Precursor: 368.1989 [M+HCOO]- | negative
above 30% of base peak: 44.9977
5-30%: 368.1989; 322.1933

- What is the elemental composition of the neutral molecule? C17H26FN3O2
- Identify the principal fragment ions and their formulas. 322.1933 C17H25FN3O2-
- Connectivity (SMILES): C1CCCC1N(C)CCNC(=O)NCC(O)c1cccc(F)c1
- Which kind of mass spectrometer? Orbitrap ID-X
- Energy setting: NCE 15
